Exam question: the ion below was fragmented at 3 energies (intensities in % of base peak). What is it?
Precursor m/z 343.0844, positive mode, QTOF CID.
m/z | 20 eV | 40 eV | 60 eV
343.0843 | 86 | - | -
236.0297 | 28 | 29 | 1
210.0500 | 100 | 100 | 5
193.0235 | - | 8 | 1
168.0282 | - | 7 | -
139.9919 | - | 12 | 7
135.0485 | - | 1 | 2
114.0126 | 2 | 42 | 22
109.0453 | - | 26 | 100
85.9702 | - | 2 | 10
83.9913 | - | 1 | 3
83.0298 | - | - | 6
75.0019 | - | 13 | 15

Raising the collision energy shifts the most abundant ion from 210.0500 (C9H9FN3S+) to 109.0453 (C7H6F+).
1. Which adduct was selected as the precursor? [M+H]+
2. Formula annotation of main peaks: 236.0297 C10H7FN3OS+; 210.0500 C9H9FN3S+; 139.9919 C4H2N3OS+; 114.0126 C3H4N3S+; 109.0453 C7H6F+
3. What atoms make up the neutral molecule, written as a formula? C14H13F3N4OS
4. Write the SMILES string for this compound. O=C(Nc1nnc(Cc2ccccc2F)s1)NC1(C(F)F)CC1
